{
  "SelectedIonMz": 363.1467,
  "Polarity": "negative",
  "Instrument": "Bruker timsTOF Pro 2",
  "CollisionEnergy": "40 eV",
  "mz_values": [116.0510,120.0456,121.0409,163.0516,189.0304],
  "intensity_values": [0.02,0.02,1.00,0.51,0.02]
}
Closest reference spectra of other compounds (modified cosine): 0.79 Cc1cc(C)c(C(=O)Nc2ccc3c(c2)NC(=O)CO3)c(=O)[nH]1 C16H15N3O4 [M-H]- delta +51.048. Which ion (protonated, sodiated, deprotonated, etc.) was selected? [M-H]-. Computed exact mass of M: 364.1535. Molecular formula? C20H20N4O3. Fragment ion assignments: 163.0516 C8H7N2O2-; 121.0409 C6H5N2O-. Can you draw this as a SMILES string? CCN(Cc1ccc2[nH]ccc2c1)C(=O)Nc1ccc2c(c1)OCC(=O)N2.
